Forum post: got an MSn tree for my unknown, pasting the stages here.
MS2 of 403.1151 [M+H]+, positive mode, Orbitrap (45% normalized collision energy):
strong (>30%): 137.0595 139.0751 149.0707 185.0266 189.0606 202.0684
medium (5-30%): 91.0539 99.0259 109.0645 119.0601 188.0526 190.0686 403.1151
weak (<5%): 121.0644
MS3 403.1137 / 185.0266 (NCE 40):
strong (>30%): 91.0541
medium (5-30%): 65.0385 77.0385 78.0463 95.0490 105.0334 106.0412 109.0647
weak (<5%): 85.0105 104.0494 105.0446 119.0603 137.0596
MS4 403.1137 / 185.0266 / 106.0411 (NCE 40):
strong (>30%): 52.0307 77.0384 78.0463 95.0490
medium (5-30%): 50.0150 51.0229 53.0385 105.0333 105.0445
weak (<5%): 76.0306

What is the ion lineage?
C20H23N2O3S2+, minus C12H14N2S gives C8H9O3S+, minus CH3O2S gives C7H6O+
Q: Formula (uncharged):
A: C20H22N2O3S2
Q: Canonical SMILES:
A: COc1ccc(S(=O)(=O)NCCc2sc(-c3ccccc3)nc2C)cc1C
